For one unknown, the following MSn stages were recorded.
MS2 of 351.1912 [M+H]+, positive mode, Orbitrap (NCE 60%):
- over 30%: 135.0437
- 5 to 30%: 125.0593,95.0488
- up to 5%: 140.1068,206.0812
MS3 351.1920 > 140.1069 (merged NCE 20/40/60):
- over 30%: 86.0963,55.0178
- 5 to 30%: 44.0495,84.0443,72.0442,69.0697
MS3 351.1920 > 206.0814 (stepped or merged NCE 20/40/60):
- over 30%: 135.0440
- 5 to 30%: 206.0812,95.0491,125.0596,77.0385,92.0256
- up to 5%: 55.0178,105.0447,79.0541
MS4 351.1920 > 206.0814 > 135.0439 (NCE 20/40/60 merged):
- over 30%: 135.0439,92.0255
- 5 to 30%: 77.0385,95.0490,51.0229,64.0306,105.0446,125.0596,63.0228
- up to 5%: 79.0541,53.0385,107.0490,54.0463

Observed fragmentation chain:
C18H27N2O5+ -(C10H13NO4)-> C8H14NO+
C18H27N2O5+ -(C7H15NO2)-> C11H12NO3+ -(C3H5NO)-> C8H7O2+
Q: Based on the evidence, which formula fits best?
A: C18H26N2O5
Q: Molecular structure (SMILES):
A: COC(=O)C(CC(C)C)NC(=O)CCNC(=O)c1ccc(OC)cc1
